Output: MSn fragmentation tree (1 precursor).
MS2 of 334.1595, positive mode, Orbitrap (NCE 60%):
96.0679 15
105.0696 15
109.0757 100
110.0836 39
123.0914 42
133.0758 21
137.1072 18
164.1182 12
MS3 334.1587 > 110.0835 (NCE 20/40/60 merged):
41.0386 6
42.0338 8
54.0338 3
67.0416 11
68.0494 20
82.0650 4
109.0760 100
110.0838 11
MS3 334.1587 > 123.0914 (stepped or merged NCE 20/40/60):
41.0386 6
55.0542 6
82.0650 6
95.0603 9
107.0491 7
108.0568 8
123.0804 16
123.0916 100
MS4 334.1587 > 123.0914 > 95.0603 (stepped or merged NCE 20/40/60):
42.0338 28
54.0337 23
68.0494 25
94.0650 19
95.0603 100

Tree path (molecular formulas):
C17H24N3O2S+ -(C11H14NO2S)-> C6H10N2+
C17H24N3O2S+ -(C10H13NO2S)-> C7H11N2+ -(C2H4)-> C5H7N2+
Adduct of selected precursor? [M+H]+. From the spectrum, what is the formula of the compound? C17H23N3O2S. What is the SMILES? Cc1ccc(S(=O)(=O)N2CCC(c3cncn3C)CC2)cc1C.
